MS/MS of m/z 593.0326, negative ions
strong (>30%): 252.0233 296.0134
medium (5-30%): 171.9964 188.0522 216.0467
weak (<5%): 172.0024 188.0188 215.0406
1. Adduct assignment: [2M-H]-
2. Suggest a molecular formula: C13H9ClFNO4
3. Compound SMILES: c1cc(C(=O)O)oc1CNC(=O)c1cccc(F)c1Cl
4. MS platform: Bruker timsTOF Pro 2
5. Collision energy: stepped 20/40/60 eV
6. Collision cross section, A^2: 227.4
